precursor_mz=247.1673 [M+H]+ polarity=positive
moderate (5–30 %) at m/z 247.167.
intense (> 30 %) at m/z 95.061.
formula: C12H18N6
fragments: 95.061 C5H7N2+
groups: tertiary amine, pyrrolidine, pyrazole
smiles: n1(C)cc(Cn2cc(CN3CCCC3)nn2)cn1
name: 1-[(1-methyl-1H-pyrazol-4-yl)methyl]-4-[(pyrrolidin-1-yl)methyl]-1H-1,2,3-triazole
instrument: Bruker timsTOF Pro 2
collision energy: stepped 20/40/60 eV
ccs: 163.7
